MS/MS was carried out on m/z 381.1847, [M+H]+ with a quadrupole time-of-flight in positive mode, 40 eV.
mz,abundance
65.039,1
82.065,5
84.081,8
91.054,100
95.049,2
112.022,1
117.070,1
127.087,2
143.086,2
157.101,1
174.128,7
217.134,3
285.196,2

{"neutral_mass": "380.1770", "candidate_formulas": "C19H28N2O4S (+1.2 ppm), C17H33O5PS (-3.2 ppm), C17H27F3N2O2S (+7.6 ppm); 80 CHNOPSFCl formulas within 10 ppm", "formula": "C19H28N2O4S", "precursor_ion": "C19H29N2O4S+", "fragments": "91.054 C7H7+, 84.081 C5H10N+, 82.065 C5H8N+", "diagnostic_ions": "91.054 = benzyl/tropylium, 84.081 = tetrahydropyridinium (piperidine type)", "smiles": "COC1(CC(=O)NC2CCN(S(=O)(=O)Cc3ccccc3)CC2)CCC1"}
